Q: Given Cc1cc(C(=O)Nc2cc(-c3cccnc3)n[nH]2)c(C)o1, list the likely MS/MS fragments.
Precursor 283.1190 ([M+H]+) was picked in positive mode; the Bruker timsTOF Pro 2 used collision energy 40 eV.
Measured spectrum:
    79.042 / 100
    81.034 / 8
    104.050 / 23
    105.045 / 44
    116.050 / 17
    117.057 / 18
    123.045 / 53
    131.061 / 70
    145.064 / 21
    158.071 / 9
    160.075 / 18
    161.083 / 12
    187.062 / 70
    222.090 / 16
    237.114 / 7
    265.109 / 48
    283.119 / 11
